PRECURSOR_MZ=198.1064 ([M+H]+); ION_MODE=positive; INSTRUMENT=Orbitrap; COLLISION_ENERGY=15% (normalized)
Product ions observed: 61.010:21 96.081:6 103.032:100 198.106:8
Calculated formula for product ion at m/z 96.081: C6H10N+
Chemical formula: C9H15N3S
RDBE: 4
Contained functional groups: tertiary amine, thioether, alkyne
Identify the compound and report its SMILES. N1(C(C)(C)C#C)CN=C(SC)NC1
